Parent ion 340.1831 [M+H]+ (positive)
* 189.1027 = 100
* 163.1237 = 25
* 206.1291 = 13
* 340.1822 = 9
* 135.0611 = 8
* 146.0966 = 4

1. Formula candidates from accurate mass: C14H30ClN3O2S (+3.2 ppm), C20H22FN3O (+3.3 ppm), C14H24F3N3O3 (-3.4 ppm), C14H27ClFN3O3 (+9.8 ppm); 31 CHNOPSFCl formulas within 10 ppm
2. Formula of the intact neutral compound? C20H22FN3O
3. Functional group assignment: urea, benzene ring, pyridine, aryl fluoride
4. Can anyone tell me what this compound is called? 1-(5-fluoro-2,3-dihydro-1H-inden-1-yl)-3-{[1-(pyridin-2-yl)cyclobutyl]methyl}urea
5. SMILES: O=C(NCC1(c2ccccn2)CCC1)NC1CCc2cc(F)ccc21
6. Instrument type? Bruker timsTOF Pro 2
7. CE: 20 eV
8. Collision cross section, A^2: 180.8
